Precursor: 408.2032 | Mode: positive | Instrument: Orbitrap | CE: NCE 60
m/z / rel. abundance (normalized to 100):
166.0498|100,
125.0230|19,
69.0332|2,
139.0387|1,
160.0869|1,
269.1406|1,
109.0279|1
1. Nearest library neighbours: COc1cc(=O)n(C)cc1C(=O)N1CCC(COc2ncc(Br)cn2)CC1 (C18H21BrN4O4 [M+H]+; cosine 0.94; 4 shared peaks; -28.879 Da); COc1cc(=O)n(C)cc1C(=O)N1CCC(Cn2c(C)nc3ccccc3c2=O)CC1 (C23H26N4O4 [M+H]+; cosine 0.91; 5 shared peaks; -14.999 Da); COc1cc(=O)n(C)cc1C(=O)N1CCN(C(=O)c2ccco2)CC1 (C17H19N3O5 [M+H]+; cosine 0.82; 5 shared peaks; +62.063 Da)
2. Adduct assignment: [M+H]+
3. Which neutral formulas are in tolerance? C22H25N5O3 (+0.5 ppm), C15H31ClN7O2P (-1.5 ppm), C16H31Cl2N7O (-1.9 ppm); 44 CHNOPSFCl formulas within 5 ppm
4. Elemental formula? C22H25N5O3
5. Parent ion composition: C22H26N5O3+
6. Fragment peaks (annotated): 166.0498 C8H8NO3+
7. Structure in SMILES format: COc1cc(=O)n(C)cc1C(=O)N1CC2CN(c3nc4ccccc4n3C)CC2C1
